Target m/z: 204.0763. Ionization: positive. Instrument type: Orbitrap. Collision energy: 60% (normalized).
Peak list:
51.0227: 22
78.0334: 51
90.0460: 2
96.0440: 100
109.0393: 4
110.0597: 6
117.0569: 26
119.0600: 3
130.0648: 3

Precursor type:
[M+H]+
Q: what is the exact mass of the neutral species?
203.0695
Elemental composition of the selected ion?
C10H10N3O2+
What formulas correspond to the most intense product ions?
109.0393 C5H5N2O+, 78.0334 C5H4N+
Note: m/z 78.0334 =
C5H4N+
Single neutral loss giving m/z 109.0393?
C5H5NO
What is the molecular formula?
C10H9N3O2
Calc. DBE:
8
Detected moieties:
carboxylic acid; pyridine; pyrazole
Proposed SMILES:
Cc1c(C(=O)O)cnn1-c1ccccn1
